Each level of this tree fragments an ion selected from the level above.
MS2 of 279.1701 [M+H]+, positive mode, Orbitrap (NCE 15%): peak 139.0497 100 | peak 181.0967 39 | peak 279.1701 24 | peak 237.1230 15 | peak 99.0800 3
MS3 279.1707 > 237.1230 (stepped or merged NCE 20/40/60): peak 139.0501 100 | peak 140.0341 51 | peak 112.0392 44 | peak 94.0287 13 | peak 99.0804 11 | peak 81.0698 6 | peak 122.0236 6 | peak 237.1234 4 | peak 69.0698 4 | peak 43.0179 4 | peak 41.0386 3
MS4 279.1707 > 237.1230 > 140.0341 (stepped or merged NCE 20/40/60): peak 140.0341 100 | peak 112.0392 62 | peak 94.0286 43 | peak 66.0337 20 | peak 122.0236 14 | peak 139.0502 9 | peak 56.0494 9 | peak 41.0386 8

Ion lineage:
C15H23N2O3+ -(C3H6)-> C12H17N2O3+
Formula	C15H22N2O3
Smiles	CC(C)Oc1cccc(C(=O)NC2(C)CCOCC2)n1
